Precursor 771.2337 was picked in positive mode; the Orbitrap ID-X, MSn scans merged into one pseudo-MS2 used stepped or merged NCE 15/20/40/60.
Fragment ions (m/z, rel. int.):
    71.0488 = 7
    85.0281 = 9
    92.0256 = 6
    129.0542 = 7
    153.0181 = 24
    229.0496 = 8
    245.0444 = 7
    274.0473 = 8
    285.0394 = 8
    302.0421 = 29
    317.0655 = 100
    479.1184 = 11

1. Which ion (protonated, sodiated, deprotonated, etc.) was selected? [M+H]+
2. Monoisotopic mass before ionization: 770.2269
3. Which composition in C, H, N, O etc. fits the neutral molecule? C34H42O20
4. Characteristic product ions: 153.0181 = flavonoid A-ring RDA ion (1,3A+)
5. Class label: Flavonoid glycosides
6. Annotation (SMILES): COc1cc(-c2oc3cc(O)cc(O)c3c(=O)c2OC2OC(COC3OC(C)C(O)C(O)C3O)C(O)C(O)C2OC2OC(C)C(O)C(O)C2O)ccc1O
7. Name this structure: Typhaneoside
8. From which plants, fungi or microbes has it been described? Calendula officinalis
